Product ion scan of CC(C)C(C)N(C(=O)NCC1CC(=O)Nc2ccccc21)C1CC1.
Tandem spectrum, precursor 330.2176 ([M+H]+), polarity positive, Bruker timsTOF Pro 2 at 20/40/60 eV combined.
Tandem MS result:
large (30-100%): [71.0861 [C5H11+]	118.0661 [C8H8N+]	128.1443 [C8H18N+]	160.0762 [C10H10NO+]]
medium (5-30%): [115.0549 [C9H7+]	132.0815 [C9H10N+]	142.0659 [C10H8N+]	154.1235 [C9H16NO+]	177.1031 [C10H13N2O+]	203.0822 [C11H11N2O2+]	260.1396 [C14H18N3O2+]	330.2173 [C19H28N3O2+]]
small (0-5%): [91.0552 [C7H7+]	117.0577 [C8H7N+]]
